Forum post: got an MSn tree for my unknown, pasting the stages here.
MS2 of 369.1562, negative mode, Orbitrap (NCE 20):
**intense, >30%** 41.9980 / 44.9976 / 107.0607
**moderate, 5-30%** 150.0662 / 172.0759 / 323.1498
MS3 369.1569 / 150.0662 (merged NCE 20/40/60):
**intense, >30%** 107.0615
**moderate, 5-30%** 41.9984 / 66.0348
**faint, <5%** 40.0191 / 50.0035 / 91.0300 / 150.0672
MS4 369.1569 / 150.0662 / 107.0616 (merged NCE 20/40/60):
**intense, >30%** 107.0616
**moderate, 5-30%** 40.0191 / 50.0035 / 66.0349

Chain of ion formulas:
C19H21N4O4-, minus C12H13NO3 gives C7H8N3O-, minus CHNO gives C6H7N2-
Question: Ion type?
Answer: [M+HCOO]-
Question: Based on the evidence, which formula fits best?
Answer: C18H20N4O2
Question: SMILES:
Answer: N1(c2ccc(C)cc2)CC(NC(=O)Nc2cccc(C)n2)CC1=O
